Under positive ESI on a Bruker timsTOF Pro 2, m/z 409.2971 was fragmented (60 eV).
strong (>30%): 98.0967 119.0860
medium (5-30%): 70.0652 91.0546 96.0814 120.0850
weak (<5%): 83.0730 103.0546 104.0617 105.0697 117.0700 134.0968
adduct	[M+H]+
formula	C25H36N4O
smiles	Cc1ccc(CNC(=O)NC(CN(C)C2CCN(C)CC2)c2ccccc2)c(C)c1
name	3-[(2,4-dimethylphenyl)methyl]-1-{2-[methyl(1-methylpiperidin-4-yl)amino]-1-phenylethyl}urea
